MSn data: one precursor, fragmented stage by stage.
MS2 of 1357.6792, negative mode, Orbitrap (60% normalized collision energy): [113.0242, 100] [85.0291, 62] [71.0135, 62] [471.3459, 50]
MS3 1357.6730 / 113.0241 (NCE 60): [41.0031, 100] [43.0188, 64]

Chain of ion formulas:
C67H105O28-, minus C62H100O25 gives C5H5O3-
1. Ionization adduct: [M-H]-
2. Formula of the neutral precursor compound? C67H106O28
3. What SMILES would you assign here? C=CC(C)(O)CCC=C(C)C(=O)OC1CC2(C(=O)O)CCC3(C)C(=CCC4C5(C)CCC(OC6OC(COC7OCC(O)C(O)C7O)C(O)C(OC7OCC(O)C(O)C7O)C6OC6OC(CO)C(O)C(O)C6OC6OCC(O)C(O)C6O)C(C)(C)C5CCC43C)C2CC1(C)C
